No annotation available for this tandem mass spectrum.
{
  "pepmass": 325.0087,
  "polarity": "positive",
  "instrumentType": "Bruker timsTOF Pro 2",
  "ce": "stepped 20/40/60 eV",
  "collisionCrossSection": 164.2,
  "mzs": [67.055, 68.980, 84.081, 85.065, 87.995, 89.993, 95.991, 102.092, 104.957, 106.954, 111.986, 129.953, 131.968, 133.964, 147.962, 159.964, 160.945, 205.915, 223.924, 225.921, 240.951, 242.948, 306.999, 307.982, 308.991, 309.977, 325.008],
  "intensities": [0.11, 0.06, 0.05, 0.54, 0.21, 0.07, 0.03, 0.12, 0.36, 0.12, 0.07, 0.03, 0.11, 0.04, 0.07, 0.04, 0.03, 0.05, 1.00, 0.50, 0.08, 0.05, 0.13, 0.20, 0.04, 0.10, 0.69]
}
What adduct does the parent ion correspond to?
[M+H]+
What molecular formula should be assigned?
C10H13ClN2O4S2
Enter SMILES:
NS(=O)(=O)c1sc(Cl)cc1C(=O)NCC1CCCO1
